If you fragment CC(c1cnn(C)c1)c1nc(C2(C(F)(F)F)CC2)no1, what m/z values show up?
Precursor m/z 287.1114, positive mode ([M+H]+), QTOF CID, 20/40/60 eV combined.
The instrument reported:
abundant: [109.077 [C6H9N2+], 287.112 [C12H14F3N4O+]]
less abundant: [82.066, 83.061 [C4H7N2+], 68.050]
low abundance: [67.042]
